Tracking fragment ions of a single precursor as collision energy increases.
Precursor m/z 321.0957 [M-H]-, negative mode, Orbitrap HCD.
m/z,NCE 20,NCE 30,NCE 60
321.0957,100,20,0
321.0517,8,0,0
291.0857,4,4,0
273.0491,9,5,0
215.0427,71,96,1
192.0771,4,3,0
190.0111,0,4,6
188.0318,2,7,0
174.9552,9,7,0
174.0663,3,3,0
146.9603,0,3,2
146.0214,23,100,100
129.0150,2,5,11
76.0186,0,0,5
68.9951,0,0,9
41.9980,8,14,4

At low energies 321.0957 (C15H12F3N4O-) dominates the spectrum; 146.0214 (C6H3F3N-) does so at high energies.
Question: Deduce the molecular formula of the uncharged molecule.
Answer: C15H13F3N4O
Question: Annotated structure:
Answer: O=C(NC1CN(c2ccccn2)C1)c1ccc(C(F)(F)F)nc1
